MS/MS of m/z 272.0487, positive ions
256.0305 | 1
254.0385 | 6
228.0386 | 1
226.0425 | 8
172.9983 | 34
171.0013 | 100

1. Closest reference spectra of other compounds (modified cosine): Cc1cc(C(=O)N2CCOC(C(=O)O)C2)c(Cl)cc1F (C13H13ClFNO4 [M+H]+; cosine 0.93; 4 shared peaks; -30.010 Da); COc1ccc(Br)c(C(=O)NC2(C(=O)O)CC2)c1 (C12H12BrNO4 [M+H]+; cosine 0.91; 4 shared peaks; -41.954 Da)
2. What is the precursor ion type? [M+H]+
3. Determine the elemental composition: C12H11ClFNO3
4. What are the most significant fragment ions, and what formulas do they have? 254.0385 C12H10ClFNO2+, 226.0425 C11H10ClFNO+, 171.0013 C8H5ClFO+
5. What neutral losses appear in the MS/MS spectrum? H2O (water) to 254.0385, CH2O2 (formic acid (or H2O + CO)) to 226.0425
6. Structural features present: carboxylic acid; amide; benzene ring; aryl fluoride; aryl chloride
7. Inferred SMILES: Cc1cc(C(=O)NC2(C(=O)O)CC2)c(Cl)cc1F
8. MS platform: Bruker timsTOF Pro 2
9. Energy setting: 20 eV
10. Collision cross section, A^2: 152.9
